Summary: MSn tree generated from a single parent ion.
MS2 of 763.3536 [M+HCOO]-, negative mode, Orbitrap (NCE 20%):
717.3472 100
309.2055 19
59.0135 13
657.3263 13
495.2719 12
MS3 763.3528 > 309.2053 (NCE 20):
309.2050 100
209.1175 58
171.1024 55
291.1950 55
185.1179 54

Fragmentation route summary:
C39H55O15- -(C21H26O11)-> C18H29O4-
formula	C38H54O13
class	Steroids and steroid derivatives / Steroidal glycosides
np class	Terpenoids / Triterpenoids
smiles	CC(=O)OC(C)(C)C=CC(=O)C(C)(O)C1C(O)CC2(C)C3CC=C4C(C=C(OC5OC(CO)C(O)C(O)C5O)C(=O)C4(C)C)C3(C)C(=O)CC12C
reported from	Citrullus colocynthis, Citrullus lanatus
